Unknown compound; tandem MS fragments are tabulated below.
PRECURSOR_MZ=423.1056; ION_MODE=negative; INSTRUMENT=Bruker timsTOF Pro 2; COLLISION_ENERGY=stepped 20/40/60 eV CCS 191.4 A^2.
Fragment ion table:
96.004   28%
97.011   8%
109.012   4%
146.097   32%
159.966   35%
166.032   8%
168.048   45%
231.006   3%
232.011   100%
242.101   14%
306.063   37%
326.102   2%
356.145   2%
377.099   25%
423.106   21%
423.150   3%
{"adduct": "[M+HCOO]-", "formula": "C18H22N2O3S2", "smiles": "CCc1cccc2c1N(S(=O)(=O)c1ccc(CCNC(C)=O)s1)CC2", "name": "N-(2-{5-[(7-ethyl-2,3-dihydro-1H-indol-1-yl)sulfonyl]thiophen-2-yl}ethyl)acetamide"}
